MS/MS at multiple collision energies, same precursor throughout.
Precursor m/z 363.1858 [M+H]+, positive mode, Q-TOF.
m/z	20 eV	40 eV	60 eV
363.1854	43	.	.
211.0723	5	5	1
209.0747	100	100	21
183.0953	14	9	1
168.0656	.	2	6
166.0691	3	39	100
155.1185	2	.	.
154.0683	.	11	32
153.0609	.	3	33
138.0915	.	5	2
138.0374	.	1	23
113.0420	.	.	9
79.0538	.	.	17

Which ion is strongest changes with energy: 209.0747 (C10H13N2OS+) at the low end, 166.0691 (C9H12NS+) at the high end.
{"fragments": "209.0747 C10H13N2OS+; 183.0953 C9H15N2S+; 166.0691 C9H12NS+; 154.0683 C8H12NS+; 153.0609 C8H11NS+; 138.0374 C7H8NS+; 79.0538 C6H7+", "formula": "C18H26N4O2S", "smiles": "C1CCC12NC(=O)CCC2NC(=O)NCCc1nc2c(s1)CCCC2"}
